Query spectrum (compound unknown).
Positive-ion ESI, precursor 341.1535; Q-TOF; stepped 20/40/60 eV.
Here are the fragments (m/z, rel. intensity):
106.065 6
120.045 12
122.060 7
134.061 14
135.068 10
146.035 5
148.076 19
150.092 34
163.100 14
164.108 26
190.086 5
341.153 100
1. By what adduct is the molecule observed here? [M+H]+
2. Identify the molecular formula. C16H24N2O4S
3. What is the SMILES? CCOc1ccccc1N1CCN(C(=O)C(C)S(C)(=O)=O)CC1
